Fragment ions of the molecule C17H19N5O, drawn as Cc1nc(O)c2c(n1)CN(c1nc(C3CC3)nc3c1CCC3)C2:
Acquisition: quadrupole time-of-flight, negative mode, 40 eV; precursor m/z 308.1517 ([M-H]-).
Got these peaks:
(122.0479, 0.09)
(123.0562, 0.22) <C6H7N2O->
(133.0397, 0.04) <C7H5N2O->
(135.0566, 0.06) <C7H7N2O->
(136.0640, 0.14)
(148.0520, 0.37) <C7H6N3O->
(171.0803, 0.05)
(172.0877, 0.18) <C10H10N3->
(174.1049, 0.13) <C10H12N3->
(184.0875, 0.07) <C11H10N3->
(198.1036, 0.09) <C12H12N3->
(222.1038, 0.04)
(224.1196, 0.07)
(241.1109, 0.09)
(263.1294, 0.07) <C16H15N4->
(265.1449, 0.05)
(281.1407, 0.31) <C16H17N4O->
(292.1204, 0.07) <C16H14N5O->
(306.1360, 0.04)
(308.1518, 1.00) <C17H18N5O->
Ion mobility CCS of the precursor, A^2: 271.4
